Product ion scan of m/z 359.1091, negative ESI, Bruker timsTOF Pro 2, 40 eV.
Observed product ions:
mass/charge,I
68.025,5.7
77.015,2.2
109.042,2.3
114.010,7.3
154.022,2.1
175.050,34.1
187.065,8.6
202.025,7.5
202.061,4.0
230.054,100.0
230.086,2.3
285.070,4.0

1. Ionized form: [M+HCOO]-
2. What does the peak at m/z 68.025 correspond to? C2H2N3-
3. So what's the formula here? C12H13F3N6O
4. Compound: 3-[(1H-1,2,3-triazol-1-yl)methyl]-1-[4-(trifluoromethyl)pyrimidin-2-yl]pyrrolidin-3-ol
5. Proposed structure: OC1(Cn2ccnn2)CCN(c2nccc(C(F)(F)F)n2)C1
